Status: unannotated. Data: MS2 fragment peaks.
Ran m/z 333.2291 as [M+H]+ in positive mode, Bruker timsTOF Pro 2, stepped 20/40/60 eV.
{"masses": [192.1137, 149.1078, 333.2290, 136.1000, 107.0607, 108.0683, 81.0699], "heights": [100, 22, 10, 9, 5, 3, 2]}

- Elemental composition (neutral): C18H28N4O2
- Structure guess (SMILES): O=C(NCCc1cn2c(n1)CCCC2)N1CCOC2(CCCC2)C1
